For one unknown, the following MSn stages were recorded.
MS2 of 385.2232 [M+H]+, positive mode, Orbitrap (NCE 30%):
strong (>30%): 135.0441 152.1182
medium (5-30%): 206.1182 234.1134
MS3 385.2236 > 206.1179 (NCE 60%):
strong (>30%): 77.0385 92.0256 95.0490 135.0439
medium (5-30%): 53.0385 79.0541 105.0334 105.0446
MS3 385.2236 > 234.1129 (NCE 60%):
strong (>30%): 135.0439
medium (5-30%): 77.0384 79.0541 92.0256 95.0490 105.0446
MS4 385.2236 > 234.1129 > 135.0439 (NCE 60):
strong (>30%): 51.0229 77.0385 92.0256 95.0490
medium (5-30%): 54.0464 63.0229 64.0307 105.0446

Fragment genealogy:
C21H29N4O3+ -(C9H13N3O)-> C12H16NO2+
C21H29N4O3+ -(C8H13N3)-> C13H16NO3+ -(C5H9NO)-> C8H7O2+
- What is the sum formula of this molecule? C21H28N4O3
- Inferred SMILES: COc1ccccc1C(=O)NC(C(=O)N1CCC(c2nccn2C)C1)C(C)C
